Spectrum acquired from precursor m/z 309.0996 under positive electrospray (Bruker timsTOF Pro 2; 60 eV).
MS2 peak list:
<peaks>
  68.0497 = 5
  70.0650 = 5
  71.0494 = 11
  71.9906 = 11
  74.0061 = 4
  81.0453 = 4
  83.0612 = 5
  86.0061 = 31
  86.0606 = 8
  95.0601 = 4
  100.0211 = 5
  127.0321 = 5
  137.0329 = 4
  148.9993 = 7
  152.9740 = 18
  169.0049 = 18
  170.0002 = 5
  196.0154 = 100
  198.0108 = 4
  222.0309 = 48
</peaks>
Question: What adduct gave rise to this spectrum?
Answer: [M+H]+
Question: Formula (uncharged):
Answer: C11H15F3N4OS
Question: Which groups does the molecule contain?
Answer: tertiary amine, piperazine, trifluoromethyl
Question: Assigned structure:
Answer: FC(F)(F)c1nnc(N2CCN(C3CCOC3)CC2)s1
